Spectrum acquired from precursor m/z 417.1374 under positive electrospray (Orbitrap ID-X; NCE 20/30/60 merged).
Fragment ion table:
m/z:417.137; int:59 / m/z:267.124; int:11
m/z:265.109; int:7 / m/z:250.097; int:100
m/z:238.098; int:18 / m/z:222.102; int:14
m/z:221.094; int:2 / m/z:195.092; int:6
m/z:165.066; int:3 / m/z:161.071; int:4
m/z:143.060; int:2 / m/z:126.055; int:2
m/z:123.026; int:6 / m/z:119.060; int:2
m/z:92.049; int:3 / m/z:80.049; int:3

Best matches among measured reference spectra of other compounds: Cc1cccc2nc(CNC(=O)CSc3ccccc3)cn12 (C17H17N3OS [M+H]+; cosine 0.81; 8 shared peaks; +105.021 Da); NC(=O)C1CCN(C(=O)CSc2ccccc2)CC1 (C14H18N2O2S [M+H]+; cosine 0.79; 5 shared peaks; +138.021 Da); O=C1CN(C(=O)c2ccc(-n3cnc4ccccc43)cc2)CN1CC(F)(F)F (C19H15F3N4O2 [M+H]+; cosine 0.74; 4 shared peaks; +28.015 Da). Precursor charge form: [M+H]+. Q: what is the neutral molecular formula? C23H20N4O2S. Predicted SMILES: O=C(CSc1ccccc1)N1CCc2nc3cc(-c4ccccc4)[nH]n3c(=O)c2C1.
